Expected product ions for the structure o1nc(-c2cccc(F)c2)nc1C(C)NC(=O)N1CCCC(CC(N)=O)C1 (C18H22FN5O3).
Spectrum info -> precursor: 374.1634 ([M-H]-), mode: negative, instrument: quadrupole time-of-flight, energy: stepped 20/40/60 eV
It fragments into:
374.1645 : 100,
141.1029 : 54,
111.0199 : 53,
253.1310 : 43,
210.1246 : 20,
235.1198 : 18,
189.0461 : 7,
232.0526 : 4,
184.1104 : 3,
226.1199 : 2
CCS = 193.2
